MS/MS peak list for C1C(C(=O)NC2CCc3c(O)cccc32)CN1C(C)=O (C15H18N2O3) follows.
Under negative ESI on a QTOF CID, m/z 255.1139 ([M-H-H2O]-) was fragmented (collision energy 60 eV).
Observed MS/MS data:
s above 30% of base peak: m/z 93.034 118.029 91.019
w below 5%: m/z 90.035
Collision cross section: 163.6
